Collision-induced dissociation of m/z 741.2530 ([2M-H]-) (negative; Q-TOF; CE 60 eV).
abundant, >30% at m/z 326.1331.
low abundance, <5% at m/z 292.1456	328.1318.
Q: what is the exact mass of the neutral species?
371.1304
Suggest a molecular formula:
C19H21N3O3S
Top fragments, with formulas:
326.1331 C18H20N3OS-
Structural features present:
carboxylic acid; amide; thioether; benzene ring; pyrazole
Can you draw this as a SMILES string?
O=C(O)c1ccn(-c2cccc(CNC(=O)C3CC4CCC(C3)S4)c2)n1
